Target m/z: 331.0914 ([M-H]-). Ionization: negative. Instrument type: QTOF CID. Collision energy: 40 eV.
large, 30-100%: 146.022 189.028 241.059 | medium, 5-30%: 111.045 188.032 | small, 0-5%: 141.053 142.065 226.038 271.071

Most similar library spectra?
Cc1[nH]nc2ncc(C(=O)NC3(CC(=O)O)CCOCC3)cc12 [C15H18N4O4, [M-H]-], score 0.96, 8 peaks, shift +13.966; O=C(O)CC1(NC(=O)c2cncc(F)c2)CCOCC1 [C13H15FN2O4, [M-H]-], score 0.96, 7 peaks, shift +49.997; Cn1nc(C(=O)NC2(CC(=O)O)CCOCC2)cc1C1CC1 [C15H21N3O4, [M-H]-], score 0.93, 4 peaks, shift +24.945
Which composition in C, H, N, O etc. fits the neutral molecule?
C14H15F3N2O4
Assigned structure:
O=C(O)CC1(NC(=O)c2cncc(C(F)(F)F)c2)CCOCC1
